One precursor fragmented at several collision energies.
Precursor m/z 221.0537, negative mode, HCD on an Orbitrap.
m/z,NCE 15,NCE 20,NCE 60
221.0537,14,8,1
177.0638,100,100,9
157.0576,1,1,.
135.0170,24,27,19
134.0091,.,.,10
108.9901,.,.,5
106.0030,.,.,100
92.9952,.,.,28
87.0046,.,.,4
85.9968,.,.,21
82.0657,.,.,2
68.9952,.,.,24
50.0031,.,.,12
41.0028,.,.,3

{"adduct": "[M-H]-", "fragments": "177.0638 C7H8F3N2-, 135.0170 C4H2F3N2-, 134.0091 C4HF3N2-, 68.9952 CF3-", "formula": "C8H9F3N2O2", "name": "1-(propan-2-yl)-5-(trifluoromethyl)-1H-pyrazole-4-carboxylic acid", "smiles": "CC(C)n1ncc(C(=O)O)c1C(F)(F)F"}
